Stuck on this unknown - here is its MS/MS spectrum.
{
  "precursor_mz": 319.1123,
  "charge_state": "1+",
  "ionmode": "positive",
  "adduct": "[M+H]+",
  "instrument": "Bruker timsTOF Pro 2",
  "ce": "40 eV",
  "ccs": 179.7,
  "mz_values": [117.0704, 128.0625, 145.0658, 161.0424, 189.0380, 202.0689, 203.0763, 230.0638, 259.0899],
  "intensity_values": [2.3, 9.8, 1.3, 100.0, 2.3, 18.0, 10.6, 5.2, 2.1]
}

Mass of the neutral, [M+H]+ basis: 319.1123 - 1.0073 = 318.1050 Da
At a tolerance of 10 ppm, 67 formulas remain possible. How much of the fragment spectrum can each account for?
C11H13F3N6O2 -0.6 ppm, 100%
C12H17F2N4O2P -2.2 ppm, 100%
C16H18N2O3S +3.8 ppm, 100%
C14H15FN6S -4.0 ppm, 100%
No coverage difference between C16H18N2O3S and C11H13F3N6O2 was observed; formula = C16H18N2O3S (+3.8 ppm, RDBE 9).
MS2 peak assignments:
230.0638 C13H12NOS+, loss of C3H7NO2
203.0763 C12H13NS+, loss of C4H6NO3
202.0689 C12H12NS+, loss of C4H7NO3
Fragmentation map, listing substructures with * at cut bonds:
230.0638 *C(=O)Cc1sc(C)nc1-c1ccc(C)cc1
203.0763 *Cc1sc(C)nc1-c1ccc(C)cc1
202.0689 *Cc1sc(C)nc1-c1ccc(C)cc1
Compound: COC(=O)CNC(=O)Cc1sc(C)nc1-c1ccc(C)cc1; Formula: C16H18N2O3S
